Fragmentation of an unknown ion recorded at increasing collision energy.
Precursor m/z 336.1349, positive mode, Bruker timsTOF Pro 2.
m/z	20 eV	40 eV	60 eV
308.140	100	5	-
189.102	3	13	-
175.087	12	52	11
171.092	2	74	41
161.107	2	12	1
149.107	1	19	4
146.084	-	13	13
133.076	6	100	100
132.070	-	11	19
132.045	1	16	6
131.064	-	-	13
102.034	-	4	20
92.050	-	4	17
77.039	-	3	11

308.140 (C18H18N3O2+) dominates at low energy and 133.076 (C8H9N2+) at high energy.
Adduct: [M+H]+
Formula: C19H17N3O3
Smiles: N1C(=O)C(C)(C)N(C(=O)COc2ccccc2C#N)c2ccccc21
Name: 2-[2-(2,2-dimethyl-3-oxo-1,2,3,4-tetrahydroquinoxalin-1-yl)-2-oxoethoxy]benzonitrile
